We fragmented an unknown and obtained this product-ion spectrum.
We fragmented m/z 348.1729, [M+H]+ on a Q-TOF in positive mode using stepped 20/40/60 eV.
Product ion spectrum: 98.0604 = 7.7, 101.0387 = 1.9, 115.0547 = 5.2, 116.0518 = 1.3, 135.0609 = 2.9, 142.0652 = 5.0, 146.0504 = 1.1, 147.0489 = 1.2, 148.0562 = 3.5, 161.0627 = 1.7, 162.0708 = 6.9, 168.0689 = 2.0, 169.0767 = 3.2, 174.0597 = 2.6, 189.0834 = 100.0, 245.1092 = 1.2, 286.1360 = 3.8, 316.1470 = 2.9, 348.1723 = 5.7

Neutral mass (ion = [M+H]+): 348.1729 - 1.0073 = 347.1656 Da.
For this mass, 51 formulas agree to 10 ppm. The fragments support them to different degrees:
C18H22FN3O3 +3.2 ppm, 93%
C18H25N3O2S -3.2 ppm, 91%
C12H23FN7O2P +6.2 ppm, 88%
Fragments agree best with C18H22FN3O3, which has 9 rings plus double bonds and a +3.2 ppm error.
Identify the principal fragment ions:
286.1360 C16H17FN3O+, loss of C2H6O2
189.0834 C11H10FN2+, loss of C7H13NO3
162.0708 C10H9FN+, loss of C8H14N2O3
148.0562 C9H7FN+, loss of C9H16N2O3
98.0604 C5H8NO+, loss of C13H15FN2O2
Likely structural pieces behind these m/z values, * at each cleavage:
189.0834 *C(C)c1ccc(-n2cccn2)c(F)c1
This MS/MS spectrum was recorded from O=C(NC(C)c1ccc(-n2cccn2)c(F)c1)C1(OC)CCOCC1, which has the formula C18H22FN3O3.
